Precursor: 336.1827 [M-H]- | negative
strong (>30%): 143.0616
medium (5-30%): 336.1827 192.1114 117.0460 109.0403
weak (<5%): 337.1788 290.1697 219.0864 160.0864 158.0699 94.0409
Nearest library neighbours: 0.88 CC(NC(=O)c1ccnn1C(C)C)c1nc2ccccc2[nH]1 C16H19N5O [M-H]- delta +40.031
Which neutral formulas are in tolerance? C19H23N5O (-0.8 ppm), C12H28N5O4P (+6.2 ppm), C11H24FN7O4 (+7.7 ppm); 21 CHNOPSFCl formulas within 10 ppm
Identify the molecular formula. C19H23N5O
Identify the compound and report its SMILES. CC(NC(=O)c1cccn1C1CCNCC1)c1nc2ccccc2[nH]1
Instrument: Bruker timsTOF Pro 2
Collision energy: 40 eV
CCS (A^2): 186.0
